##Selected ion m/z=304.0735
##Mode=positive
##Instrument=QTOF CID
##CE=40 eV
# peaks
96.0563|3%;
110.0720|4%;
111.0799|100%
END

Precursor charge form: [M+H]+
Which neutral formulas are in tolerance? C12H12F3N3OS (+3.0 ppm), C11H23Cl2NS2 (+4.4 ppm), C8H12F3N3O6 (-5.3 ppm), C9H19ClFN3OS2 (+6.6 ppm); 55 CHNOPSFCl formulas within 10 ppm
What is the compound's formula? C12H12F3N3OS
Resolved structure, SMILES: Cc1nnc(COc2ccccc2SC(F)(F)F)n1C
